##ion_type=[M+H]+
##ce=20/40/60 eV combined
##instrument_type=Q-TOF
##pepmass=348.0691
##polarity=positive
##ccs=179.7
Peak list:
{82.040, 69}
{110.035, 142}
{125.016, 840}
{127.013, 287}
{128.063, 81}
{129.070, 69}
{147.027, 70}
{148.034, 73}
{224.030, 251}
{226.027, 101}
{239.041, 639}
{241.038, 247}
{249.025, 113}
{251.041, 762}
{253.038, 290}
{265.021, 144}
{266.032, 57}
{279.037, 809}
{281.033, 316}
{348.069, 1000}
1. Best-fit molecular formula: C15H14ClN5OS
2. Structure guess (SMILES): Cc1nc(NC(=O)Cn2cncn2)sc1Cc1ccccc1Cl
